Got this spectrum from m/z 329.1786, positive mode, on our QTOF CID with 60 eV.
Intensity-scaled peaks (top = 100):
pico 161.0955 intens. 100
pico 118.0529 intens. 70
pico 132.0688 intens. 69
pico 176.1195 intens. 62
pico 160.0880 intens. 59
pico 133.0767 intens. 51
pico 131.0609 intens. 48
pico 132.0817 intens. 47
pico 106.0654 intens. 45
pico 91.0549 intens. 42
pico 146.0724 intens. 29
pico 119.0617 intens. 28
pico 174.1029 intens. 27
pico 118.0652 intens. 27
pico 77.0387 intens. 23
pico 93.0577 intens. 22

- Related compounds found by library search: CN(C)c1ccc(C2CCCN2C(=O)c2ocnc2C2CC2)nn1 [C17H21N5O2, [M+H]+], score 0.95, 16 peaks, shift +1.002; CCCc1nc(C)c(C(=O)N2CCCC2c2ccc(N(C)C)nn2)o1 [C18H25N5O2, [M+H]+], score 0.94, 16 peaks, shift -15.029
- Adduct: [M+H]+
- State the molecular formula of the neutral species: C18H21FN4O
- Identify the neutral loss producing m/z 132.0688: C10H14FN2O
- Diagnostic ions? 77.0387 = phenyl
- Top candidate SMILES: CN(C)c1ccc(C2CCCN2C(=O)Cc2ccccc2F)nn1
